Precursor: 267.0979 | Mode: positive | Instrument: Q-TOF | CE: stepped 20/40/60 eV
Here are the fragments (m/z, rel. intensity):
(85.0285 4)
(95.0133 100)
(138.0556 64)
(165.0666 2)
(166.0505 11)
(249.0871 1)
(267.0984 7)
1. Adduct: [M+H]+
2. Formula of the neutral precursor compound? C12H14N2O5
3. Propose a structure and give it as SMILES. CC(NC(=O)c1ccco1)C(=O)NC1COC(=O)C1
